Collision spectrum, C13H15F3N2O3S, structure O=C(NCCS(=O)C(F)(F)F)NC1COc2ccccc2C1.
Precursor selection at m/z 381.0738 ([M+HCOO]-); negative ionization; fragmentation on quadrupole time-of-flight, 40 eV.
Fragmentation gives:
over 30%: 116.9624 [CF3OS-]
5 to 30%: 170.0609 [C11H8NO-],148.0769 [C9H10NO-],203.0836 [C6H14F3N2S-],107.0502 [C7H7O-],83.0264,68.9959 [CF3-]
up to 5%: 204.0490,90.0024 [C2H4NOS-]
